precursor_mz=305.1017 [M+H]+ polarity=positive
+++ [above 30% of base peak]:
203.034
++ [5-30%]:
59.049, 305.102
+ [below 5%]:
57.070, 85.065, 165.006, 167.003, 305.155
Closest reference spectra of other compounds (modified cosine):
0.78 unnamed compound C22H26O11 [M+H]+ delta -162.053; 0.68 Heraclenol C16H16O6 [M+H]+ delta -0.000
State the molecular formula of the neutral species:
C16H16O6
Q: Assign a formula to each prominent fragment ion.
203.034 C11H7O4+, 59.049 C3H7O+
Calc. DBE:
9
State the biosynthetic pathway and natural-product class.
Shikimates and Phenylpropanoids > Coumarins > Furocoumarins
Contained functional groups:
alcohol; benzene ring; furan
SMILES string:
c12ccoc1cc1oc(=O)ccc1c2OCC(O)C(C)(C)O
Compound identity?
Oxypeucedanin
Family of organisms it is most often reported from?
Apiaceae
MS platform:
Orbitrap ID-X
Collision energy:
NCE 30
